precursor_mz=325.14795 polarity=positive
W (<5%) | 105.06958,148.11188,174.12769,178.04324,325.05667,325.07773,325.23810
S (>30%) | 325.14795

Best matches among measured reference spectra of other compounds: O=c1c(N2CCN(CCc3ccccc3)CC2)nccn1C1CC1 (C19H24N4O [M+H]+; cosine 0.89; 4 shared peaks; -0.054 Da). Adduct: [M+H]+. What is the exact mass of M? 324.1409. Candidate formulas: C18H20N4S (-0.6 ppm), C10H24N6O2S2 (+1.4 ppm), C19H26Cl2 (-1.5 ppm), C9H20F4N4O4 (-4.3 ppm); 22 CHNOPSFCl formulas within 5 ppm. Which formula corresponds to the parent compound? C18H20N4S. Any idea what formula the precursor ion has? C18H21N4S+. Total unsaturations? 11. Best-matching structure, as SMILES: c1ccc(CCN2CCN(c3nc4cnccc4s3)CC2)cc1. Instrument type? Orbitrap ID-X. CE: NCE 20.
